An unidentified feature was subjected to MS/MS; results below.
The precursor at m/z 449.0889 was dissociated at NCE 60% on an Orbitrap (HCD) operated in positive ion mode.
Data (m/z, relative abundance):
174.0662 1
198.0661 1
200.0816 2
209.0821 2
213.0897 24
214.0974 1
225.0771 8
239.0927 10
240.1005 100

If [M+H]+ is correct, the neutral compound is 449.0889 - 1.0073 = 448.0816 Da.
Of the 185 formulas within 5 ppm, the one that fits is C20H15F3N4O3S (-0.2 ppm, RDBE 14).
The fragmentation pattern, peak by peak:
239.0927 C13H11N4O+, loss of C7H5F3O2S
225.0771 C12H9N4O+, loss of C8H7F3O2S
Output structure COc1ccc2nc(-c3ccc(NS(=O)(=O)c4cccc(C(F)(F)F)c4)cc3)cn2n1, formula C20H15F3N4O3S.
Alternative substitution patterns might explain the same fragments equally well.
